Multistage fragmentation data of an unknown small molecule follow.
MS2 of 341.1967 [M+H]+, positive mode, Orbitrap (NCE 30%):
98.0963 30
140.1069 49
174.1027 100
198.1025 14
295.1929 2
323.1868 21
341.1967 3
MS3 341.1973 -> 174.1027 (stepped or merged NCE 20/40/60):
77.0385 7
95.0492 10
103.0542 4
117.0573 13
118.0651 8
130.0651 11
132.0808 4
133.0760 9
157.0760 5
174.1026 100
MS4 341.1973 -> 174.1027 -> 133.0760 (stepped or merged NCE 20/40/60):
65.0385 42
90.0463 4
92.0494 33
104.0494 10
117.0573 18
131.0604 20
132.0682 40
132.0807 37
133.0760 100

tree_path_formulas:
C19H25N4O2+ -(C9H13NO2)-> C10H12N3+ -(C2H3N)-> C8H9N2+
Question: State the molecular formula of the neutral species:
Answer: C19H24N4O2
Question: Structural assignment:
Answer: CC(=O)NC1(C(=O)Nc2cc(C)n(-c3ccccc3)n2)CCCCC1
